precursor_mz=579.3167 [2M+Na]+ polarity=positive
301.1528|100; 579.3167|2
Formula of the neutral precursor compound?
C15H22N2O3
Determine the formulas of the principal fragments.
301.1528 C15H22N2NaO3+
Which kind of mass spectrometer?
Bruker timsTOF Pro 2
Energy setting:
20 eV
CCS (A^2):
235.6
